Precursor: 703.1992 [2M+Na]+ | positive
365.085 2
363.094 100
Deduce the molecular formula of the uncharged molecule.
C19H17FN2OS
Which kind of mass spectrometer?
Bruker timsTOF Pro 2
Which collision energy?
20/40/60 eV combined
Collision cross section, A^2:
253.0
